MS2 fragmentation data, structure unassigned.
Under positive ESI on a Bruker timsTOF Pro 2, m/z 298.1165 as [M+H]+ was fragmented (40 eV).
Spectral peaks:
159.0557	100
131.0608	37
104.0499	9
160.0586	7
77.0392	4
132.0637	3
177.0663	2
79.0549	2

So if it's [M+H]+, the molecule itself is 298.1165 - 1.0073 = 297.1092 Da.
Candidates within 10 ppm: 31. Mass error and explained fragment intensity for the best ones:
C14H14F3N3O +1.1 ppm, 99%
C9H12FN9O2 -1.9 ppm, 100%
C10H16N7O2P -3.7 ppm, 100%
C11H15N5O5 +6.4 ppm, 100%
The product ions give C14H14F3N3O and C11H15N5O5 the same support; formula: C14H14F3N3O (+1.1 ppm, RDBE 8).
Formulas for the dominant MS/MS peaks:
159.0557 C9H7N2O+, loss of C5H8F3N
131.0608 C8H7N2+, loss of C6H8F3NO
Fragment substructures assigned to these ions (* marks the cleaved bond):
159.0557 *C(=O)c1cn2ccc(C)cc2n1
131.0608 *c1cn2ccc(C)cc2n1
Taken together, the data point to FC(F)(F)CN(C(=O)c1cn2ccc(C)cc2n1)C1CC1 (C14H14F3N3O).
